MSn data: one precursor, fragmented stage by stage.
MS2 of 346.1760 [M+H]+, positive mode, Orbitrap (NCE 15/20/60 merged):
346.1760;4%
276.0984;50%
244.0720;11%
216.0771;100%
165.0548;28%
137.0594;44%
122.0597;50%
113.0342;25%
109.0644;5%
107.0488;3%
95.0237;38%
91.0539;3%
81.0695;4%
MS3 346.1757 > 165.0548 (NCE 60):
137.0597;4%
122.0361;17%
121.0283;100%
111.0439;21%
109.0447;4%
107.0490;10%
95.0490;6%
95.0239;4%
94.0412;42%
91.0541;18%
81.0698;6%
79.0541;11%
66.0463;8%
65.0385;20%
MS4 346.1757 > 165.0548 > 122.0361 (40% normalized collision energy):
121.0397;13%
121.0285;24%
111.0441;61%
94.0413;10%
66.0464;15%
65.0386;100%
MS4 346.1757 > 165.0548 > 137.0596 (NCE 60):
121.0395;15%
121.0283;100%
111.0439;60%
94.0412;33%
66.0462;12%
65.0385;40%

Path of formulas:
C18H24N3O4+ -(C9H15N3O)-> C9H9O3+ -(C2H3O)-> C7H6O2+
C18H24N3O4+ -(C9H15N3O)-> C9H9O3+ -(CO)-> C8H9O2+
1. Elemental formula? C18H23N3O4
2. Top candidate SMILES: CCC(CC)n1nccc1C(=O)NC(C(=O)OC)c1cccc(O)c1
